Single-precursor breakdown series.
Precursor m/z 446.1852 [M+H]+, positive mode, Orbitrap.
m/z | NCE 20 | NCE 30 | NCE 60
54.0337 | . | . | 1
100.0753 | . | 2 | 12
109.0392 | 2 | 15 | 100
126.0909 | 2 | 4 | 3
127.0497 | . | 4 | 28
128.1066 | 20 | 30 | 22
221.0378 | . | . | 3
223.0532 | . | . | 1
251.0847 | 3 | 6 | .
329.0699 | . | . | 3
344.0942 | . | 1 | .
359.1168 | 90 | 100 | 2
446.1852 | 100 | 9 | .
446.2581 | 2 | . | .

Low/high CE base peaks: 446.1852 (C21H28N5O4S+) / 109.0392 (C5H5N2O+).
1. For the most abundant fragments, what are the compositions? 359.1168 C17H19N4O3S+, 128.1066 C7H14NO+, 109.0392 C5H5N2O+, 100.0753 C5H10NO+
2. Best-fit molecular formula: C21H27N5O4S
3. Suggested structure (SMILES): C1CN(CCCN(C(=O)c2ccn(C)n2)c2nc3c(OC)ccc(OC)c3s2)CCO1
